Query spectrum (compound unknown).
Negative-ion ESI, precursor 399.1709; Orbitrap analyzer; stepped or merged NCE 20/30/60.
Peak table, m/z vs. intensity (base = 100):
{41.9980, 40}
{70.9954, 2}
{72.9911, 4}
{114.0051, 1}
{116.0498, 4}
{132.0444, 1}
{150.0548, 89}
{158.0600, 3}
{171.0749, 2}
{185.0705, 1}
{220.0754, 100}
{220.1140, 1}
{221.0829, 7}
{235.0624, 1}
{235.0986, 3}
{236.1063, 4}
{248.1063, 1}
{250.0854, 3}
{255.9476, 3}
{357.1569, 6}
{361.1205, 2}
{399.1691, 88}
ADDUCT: [M-H]-
FORMULA: C25H24N2O3
SMILES: COc1ccc(C(=O)NCC(c2ccc(OC)cc2)c2c[nH]c3ccccc23)cc1
